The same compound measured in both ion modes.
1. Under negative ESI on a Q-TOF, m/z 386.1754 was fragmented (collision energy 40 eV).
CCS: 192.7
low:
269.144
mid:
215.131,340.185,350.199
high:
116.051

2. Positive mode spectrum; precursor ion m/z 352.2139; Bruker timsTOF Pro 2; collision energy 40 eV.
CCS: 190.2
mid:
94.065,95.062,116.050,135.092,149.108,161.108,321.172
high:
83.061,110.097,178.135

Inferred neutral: 351.2060 from 386.1754 as [M+Cl]-, 351.2066 from 352.2139 as [M+H]+
1. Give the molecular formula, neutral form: C20H25N5O
2. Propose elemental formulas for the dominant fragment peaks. from the [M+H]+ precursor, 321.172 C19H21N4O+, 178.135 C10H16N3+, 161.108 C10H13N2+, 110.097 C7H12N+, 83.061 C4H7N2+
3. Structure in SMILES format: CN1CCCC(CNC(=O)Cc2ccc(C#N)cc2)C1c1cncn1C
